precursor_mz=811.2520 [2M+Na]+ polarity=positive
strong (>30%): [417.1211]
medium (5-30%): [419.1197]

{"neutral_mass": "394.1311", "formula": "C17H22N4O5S", "rdbe": "9", "instrument": "Bruker timsTOF Pro 2", "collision_energy": "stepped 20/40/60 eV", "ccs": "281.9"}
